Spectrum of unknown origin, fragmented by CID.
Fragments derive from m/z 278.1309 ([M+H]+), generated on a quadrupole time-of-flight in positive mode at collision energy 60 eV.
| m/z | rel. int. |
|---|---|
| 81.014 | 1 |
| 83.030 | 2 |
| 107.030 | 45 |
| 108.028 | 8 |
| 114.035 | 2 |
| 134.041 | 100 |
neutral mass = 277.1227
fragments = 134.041 C8H5FN+, 107.030 C7H4F+
formula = C14H16FN3O2
rdbe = 8
smiles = COC1CC(C(N)=O)N(Cc2cc(C#N)ccc2F)C1
name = (2S,4S)-1-[(5-cyano-2-fluorophenyl)methyl]-4-methoxypyrrolidine-2-carboxamide
